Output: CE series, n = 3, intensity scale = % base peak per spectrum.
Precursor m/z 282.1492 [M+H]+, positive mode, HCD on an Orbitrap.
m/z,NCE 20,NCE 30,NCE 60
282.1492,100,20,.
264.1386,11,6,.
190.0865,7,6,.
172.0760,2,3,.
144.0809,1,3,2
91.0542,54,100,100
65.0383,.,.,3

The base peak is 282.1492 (C18H20NO2+) when the collision energy is low and 91.0542 (C7H7+) when it is high.
Q: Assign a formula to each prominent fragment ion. 264.1386 C18H18NO+, 91.0542 C7H7+
Molecular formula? C18H19NO2
Top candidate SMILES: O=C(O)C1CN(Cc2ccccc2)CC1c1ccccc1
